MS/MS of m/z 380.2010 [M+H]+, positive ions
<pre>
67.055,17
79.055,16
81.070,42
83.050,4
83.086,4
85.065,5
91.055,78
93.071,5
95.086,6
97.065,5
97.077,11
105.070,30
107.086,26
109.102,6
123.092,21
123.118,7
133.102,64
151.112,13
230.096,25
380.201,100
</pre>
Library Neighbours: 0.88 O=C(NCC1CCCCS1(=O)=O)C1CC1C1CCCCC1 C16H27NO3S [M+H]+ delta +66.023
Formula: C19H29N3O3S
Fragments: 133.102 C10H13+; 107.086 C8H11+; 105.070 C8H9+; 91.055 C7H7+; 81.070 C6H9+
Smiles: CCn1cc(C2CS(=O)(=O)CCN2C(=O)C2CC2C2CCCCC2)cn1
Instrument: Bruker timsTOF Pro 2
Collision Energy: 40 eV
Ccs: 203.0
